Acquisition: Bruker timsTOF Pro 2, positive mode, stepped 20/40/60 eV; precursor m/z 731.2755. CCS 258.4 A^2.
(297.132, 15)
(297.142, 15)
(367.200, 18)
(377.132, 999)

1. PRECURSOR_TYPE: [2M+Na]+
2. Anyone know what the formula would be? C17H23FN2O3S
